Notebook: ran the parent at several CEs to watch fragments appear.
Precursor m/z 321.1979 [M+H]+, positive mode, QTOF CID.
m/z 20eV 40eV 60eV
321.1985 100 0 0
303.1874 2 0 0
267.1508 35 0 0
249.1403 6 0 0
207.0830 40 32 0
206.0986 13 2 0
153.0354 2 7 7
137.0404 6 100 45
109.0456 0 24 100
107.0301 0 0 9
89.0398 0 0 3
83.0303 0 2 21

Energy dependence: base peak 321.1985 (C18H26FN2O2+) at low CE -> 109.0456 (C7H6F+) at high CE.
Major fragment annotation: 267.1508 C14H20FN2O2+; 207.0830 C12H12FO2+; 206.0986 C12H13FNO+; 137.0404 C8H6FO+; 109.0456 C7H6F+. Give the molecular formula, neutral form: C18H25FN2O2. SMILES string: CNCC1CCN(C(=O)c2ccc(F)c(COCC3CC3)c2)C1.
